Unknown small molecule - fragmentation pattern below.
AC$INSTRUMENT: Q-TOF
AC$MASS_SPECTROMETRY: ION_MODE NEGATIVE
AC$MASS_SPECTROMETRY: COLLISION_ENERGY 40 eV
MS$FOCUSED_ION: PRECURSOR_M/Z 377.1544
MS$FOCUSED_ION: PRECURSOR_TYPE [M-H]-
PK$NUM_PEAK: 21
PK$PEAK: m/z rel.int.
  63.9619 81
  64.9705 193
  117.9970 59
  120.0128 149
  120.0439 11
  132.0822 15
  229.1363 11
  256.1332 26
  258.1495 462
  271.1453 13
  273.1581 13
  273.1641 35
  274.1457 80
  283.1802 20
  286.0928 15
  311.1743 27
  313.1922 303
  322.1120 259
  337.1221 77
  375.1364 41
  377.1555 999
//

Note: [M-H]- assumed; M = 377.1544 + 1.0073 = 378.1617 Da.
Searched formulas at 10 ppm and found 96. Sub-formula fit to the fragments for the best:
C10H28FN6O4PS +0.6 ppm, 98%
C19H26N2O4S +0.9 ppm, 100%
C14H27ClN6O2S +3.2 ppm, 100%
C13H27N6O3PS +3.6 ppm, 99%
Parsimony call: C19H26N2O4S (+0.9 ppm, RDBE 8) beats C14H27ClN6O2S, which covers the fragments equally but needs more heteroatom kinds.
Interpreting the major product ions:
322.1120 C16H20NO4S-, loss of C3H5N
258.1495 C16H20NO2-, loss of C3H5NO2S
120.0128 C3H6NO2S-, loss of C16H19NO2
64.9705 HO2S-, loss of C19H24N2O2
63.9619 O2S-, loss of C19H25N2O2
Annotation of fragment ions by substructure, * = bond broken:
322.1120 *S(=O)(=O)c1cccc(C(=O)N2CCC(C3CCCO3)CC2)c1
258.1495 *c1cccc(C(=O)N2CCC(C3CCCO3)CC2)c1
120.0128 *S(=O)(=O)NCC=C
These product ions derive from C=CCNS(=O)(=O)c1cccc(C(=O)N2CCC(C3CCCO3)CC2)c1, molecular formula C19H26N2O4S.
Note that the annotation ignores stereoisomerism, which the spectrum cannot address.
